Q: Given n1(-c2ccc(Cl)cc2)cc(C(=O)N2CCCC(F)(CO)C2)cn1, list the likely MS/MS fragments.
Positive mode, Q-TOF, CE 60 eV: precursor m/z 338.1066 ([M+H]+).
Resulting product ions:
-----
m/z:111.0002, i:42
m/z:114.0344, i:15
m/z:123.0002, i:20
m/z:138.0112, i:34
m/z:142.0531, i:53
m/z:150.0111, i:72
m/z:163.0062, i:15
m/z:170.0480, i:16
m/z:177.0223, i:22
m/z:178.0066, i:26
m/z:179.0032, i:16
m/z:205.0169, i:100
-----
